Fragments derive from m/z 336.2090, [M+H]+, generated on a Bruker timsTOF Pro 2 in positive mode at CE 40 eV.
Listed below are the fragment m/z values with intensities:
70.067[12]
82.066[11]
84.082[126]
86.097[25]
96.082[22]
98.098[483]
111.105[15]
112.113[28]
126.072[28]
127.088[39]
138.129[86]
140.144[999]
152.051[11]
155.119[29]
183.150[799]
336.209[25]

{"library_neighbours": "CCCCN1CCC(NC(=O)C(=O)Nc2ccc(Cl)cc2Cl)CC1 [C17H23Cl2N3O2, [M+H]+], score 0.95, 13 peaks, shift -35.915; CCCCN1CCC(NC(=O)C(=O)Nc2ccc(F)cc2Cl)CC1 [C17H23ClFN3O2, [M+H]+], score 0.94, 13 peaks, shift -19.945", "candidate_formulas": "C18H26FN3O2 (+2.4 ppm), C18H29N3OS (-4.2 ppm), C23H26FN (-9.6 ppm), C17H34ClNOS (-9.7 ppm); 22 CHNOPSFCl formulas within 10 ppm", "formula": "C18H26FN3O2", "fragments": "183.150 C10H19N2O+; 140.144 C9H18N+; 138.129 C9H16N+; 127.088 C6H11N2O+; 98.098 C6H12N+; 84.082 C5H10N+", "diagnostic_ions": "84.082 = tetrahydropyridinium (piperidine type)", "smiles": "CCCCN1CCC(NC(=O)C(=O)Nc2cc(C)ccc2F)CC1"}
